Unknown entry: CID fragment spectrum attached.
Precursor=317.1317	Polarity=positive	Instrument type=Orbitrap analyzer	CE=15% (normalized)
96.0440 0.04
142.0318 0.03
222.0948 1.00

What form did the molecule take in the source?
[M+H]+
Give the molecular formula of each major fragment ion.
222.0948 C12H16NOS+, 96.0440 C5H6NO+
Neutral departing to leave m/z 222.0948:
C5H5NO
From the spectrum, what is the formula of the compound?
C17H20N2O2S
Annotated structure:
C1CC(NC(=O)Cc2cccs2)CCC1Oc1ccccn1
